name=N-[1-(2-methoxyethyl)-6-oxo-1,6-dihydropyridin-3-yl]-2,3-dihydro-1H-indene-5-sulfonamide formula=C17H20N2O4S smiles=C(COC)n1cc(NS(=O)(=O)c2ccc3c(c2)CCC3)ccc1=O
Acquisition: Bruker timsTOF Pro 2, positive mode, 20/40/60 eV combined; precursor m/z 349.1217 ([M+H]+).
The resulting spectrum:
<121.040, 10>,
<136.064, 79>,
<167.082, 19>,
<317.096, 31>,
<349.122, 100>
Ion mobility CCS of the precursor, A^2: 184.6
